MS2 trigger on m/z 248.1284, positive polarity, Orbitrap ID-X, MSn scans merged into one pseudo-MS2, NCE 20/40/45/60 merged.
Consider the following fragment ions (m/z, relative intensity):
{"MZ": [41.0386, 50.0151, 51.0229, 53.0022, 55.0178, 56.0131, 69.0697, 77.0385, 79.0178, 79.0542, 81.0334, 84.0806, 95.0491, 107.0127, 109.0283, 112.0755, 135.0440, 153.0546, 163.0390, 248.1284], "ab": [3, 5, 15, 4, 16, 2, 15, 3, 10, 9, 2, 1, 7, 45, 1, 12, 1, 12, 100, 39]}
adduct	[M+H]+
formula	C14H17NO3
smiles	C1CCCCN1C(=O)c1ccc2c(c1)OCCO2
